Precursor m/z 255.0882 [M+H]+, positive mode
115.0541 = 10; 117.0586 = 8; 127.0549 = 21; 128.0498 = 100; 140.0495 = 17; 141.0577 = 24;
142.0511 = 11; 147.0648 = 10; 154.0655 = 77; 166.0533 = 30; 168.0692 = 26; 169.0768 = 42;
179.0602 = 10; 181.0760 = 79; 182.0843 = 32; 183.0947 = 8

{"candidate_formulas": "C13H10N4O2 (+2.2 ppm), C11H15N2O3P (-4.4 ppm), C12H14O6 (+7.4 ppm); 18 CHNOPSFCl formulas within 10 ppm", "formula": "C13H10N4O2", "fragments": "128.0498 C9H6N+", "rdbe": "11", "name": "5-methyl-1-(quinolin-5-yl)-1H-1,2,3-triazole-4-carboxylic acid", "smiles": "Cc1c(C(=O)O)nnn1-c1cccc2ncccc12", "instrument": "Bruker timsTOF Pro 2", "collision_energy": "40 eV", "ccs": "241.0"}
